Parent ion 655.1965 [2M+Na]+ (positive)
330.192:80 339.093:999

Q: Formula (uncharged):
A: C14H15F3N2O3
Q: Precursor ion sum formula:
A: C28H30F6N4NaO6+
Q: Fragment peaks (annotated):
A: 339.093 C14H15F3N2NaO3+
Q: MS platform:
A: Bruker timsTOF Pro 2
Q: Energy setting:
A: 20 eV
Q: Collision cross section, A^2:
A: 253.6
